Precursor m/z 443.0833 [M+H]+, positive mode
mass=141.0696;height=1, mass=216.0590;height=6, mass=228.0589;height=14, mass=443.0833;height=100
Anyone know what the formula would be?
C20H18N4O4S2
Which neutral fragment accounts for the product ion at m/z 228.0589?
C8H9NO4S
What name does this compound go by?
N-({2-METHYL-6-PHENYLIMIDAZO[2,1-B][1,3,4]THIADIAZOL-5-YL}METHYL)-2,3-DIHYDRO-1,4-BENZODIOXINE-6-SULFONAMIDE
Which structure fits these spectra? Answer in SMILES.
Cc1nn2c(CNS(=O)(=O)c3ccc4c(c3)OCCO4)c(-c3ccccc3)nc2s1
Instrument:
Orbitrap ID-X
Which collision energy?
NCE 20%
